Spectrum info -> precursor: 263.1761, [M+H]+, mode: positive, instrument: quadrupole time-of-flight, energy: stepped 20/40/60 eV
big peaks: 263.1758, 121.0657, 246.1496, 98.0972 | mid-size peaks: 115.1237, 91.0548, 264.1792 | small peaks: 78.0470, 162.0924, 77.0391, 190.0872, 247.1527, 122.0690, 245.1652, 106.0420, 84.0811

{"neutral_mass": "262.1681", "precursor_ion": "C15H23N2O2+", "fragments": "246.1496 C15H20NO2+, 121.0657 C8H9O+, 98.0972 C6H12N+", "neutral_losses": "H3N (ammonia) to 246.1496", "diagnostic_ions": "91.0548 = benzyl/tropylium; 84.0811 = tetrahydropyridinium (piperidine type); 77.0391 = phenyl", "formula": "C15H22N2O2", "rdbe": "6", "groups": "amide, methoxy, primary amine, benzene ring, piperidine", "smiles": "COc1cccc(CC(=O)N2CCCC(CN)C2)c1", "name": "1-[3-(aminomethyl)piperidin-1-yl]-2-(3-methoxyphenyl)ethan-1-one"}
